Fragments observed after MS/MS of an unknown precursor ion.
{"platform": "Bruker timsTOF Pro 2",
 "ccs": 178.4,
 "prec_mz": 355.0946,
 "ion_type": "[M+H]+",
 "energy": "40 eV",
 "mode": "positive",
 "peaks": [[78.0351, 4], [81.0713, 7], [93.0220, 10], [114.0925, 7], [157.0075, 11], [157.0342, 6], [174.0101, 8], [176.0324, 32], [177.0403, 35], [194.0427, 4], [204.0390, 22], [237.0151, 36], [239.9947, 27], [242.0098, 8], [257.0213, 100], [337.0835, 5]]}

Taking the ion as [M+H]+, the neutral mass is 355.0946 - 1.0073 = 354.0873 Da.
Accurate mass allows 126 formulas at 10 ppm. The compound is C13H17F3N2O4S (+3.4 ppm, 5 rings plus double bonds).
The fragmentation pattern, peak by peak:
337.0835 C13H16F3N2O3S+, loss of water (H2O)
257.0213 C7H8F3N2O3S+, loss of C6H10O
242.0098 C7H7F3NO3S+, loss of C6H11NO
239.9947 C7H5F3NO3S+, loss of C6H13NO
176.0324 C7H5F3NO+, loss of C6H13NO3S
114.0925 C6H12NO+, loss of C7H6F3NO3S
81.0713 C6H9+, loss of C7H9F3N2O4S
Solution: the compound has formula C13H17F3N2O4S and SMILES O=S(=O)(NC1CCCCC1O)c1ccc(OCC(F)(F)F)nc1.
